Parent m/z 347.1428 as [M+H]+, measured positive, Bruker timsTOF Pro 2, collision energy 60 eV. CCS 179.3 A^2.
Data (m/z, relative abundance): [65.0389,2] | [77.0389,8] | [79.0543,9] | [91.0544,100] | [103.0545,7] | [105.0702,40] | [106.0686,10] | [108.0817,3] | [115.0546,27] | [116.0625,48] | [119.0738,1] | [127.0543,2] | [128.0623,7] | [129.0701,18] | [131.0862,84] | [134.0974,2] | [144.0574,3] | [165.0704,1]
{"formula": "C18H22N2O3S", "smiles": "Cc1ccc(CC(C)C(=O)Nc2cccc(CS(N)(=O)=O)c2)cc1"}
